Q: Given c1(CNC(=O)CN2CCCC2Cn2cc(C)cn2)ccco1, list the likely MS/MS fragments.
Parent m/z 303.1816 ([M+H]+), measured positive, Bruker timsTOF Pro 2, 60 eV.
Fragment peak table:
High, above 30% of base peak: [81.0336; 96.0812]
Mid, 5-30%: [94.0653]
Low, below 5%: [68.0495; 69.0699; 77.0386; 80.0493; 82.0651; 84.0808; 95.0604; 98.0957]
CCS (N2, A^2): 174.0
